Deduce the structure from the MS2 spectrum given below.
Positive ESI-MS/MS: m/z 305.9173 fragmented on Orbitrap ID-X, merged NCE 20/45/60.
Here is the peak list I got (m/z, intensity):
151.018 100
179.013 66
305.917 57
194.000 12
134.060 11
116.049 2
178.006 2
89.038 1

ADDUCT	[M+H]+
FORMULA	C9H5ClINO
GROUPS	phenol, benzene ring, pyridine, aryl chloride
SMILES	Oc1c(I)cc(Cl)c2cccnc12
NAME	clioquinol
